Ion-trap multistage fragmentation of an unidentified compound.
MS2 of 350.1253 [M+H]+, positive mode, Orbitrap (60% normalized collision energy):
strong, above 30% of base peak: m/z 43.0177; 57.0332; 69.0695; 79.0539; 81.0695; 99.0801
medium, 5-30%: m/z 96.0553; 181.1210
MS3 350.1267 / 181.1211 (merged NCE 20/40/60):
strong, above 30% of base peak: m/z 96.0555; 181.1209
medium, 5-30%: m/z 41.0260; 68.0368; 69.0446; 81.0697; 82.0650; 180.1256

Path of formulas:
C17H21ClN3O3+, minus C8H6ClO2 gives C9H15N3O+
Give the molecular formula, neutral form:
C17H20ClN3O3
Suggested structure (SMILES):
O=C(COc1ccc(Cl)cc1)Nc1cnn(CC2CCOCC2)c1
